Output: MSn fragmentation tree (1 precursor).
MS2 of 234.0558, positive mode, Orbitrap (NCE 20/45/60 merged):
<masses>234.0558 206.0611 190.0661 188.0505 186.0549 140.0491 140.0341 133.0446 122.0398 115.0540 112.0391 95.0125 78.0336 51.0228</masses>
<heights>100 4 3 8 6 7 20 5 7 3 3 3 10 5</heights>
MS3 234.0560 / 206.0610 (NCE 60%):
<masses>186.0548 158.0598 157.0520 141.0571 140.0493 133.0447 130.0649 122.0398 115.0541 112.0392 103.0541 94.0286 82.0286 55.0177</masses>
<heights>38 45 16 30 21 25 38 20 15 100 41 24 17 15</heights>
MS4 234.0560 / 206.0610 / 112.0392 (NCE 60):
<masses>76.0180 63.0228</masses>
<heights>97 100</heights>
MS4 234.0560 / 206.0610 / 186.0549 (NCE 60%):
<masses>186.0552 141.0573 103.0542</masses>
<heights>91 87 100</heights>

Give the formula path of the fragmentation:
C12H9FNO3+, minus CO gives C11H9FNO2+, minus C6H3F gives C5H6NO2+
C12H9FNO3+, minus CO gives C11H9FNO2+, minus FH gives C11H8NO2+
In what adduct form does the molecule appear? [M+H]+. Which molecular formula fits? C12H8FNO3. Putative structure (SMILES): OC(=O)c1ccc(=O)n(-c2ccccc2F)c1.
